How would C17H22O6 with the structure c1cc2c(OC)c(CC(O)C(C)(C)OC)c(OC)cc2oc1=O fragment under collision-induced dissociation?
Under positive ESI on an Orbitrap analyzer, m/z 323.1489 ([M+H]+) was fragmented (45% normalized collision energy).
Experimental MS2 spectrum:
# ++ (5-30%)
191.070 [C11H11O3+]; 219.065 [C12H11O4+]; 291.122 [C16H19O5+]
# +++ (>30%)
205.049 [C11H9O4+]; 220.073 [C12H12O4+]; 235.060 [C12H11O5+]; 259.096 [C15H15O4+]; 323.148 [C17H23O6+]
